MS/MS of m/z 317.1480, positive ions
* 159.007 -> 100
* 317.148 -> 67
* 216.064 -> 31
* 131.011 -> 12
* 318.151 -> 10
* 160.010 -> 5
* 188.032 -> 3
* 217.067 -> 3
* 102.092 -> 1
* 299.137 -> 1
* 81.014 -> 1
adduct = [M+H]+
formula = C15H19F3N2O2
fragments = 216.064 C10H9F3NO+, 188.032 C8H5F3NO+, 159.007 C7H2F3O+, 131.011 C6H2F3+
groups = amide; alcohol; tertiary amine; benzene ring; piperidine; aryl fluoride
smiles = O=C(NCCCN1CCC(O)CC1)c1cc(F)c(F)c(F)c1
instrument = Bruker timsTOF Pro 2
collision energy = stepped 20/40/60 eV
